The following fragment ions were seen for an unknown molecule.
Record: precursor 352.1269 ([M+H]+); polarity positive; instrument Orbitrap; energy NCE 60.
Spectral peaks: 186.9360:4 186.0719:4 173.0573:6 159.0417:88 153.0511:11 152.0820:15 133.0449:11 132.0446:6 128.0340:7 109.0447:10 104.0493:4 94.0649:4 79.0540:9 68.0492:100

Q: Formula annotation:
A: C17H16F3N3O2
Q: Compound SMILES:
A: O=C(NCc1cccc(C(F)(F)F)c1)c1ncoc1C1C2CNC1C2
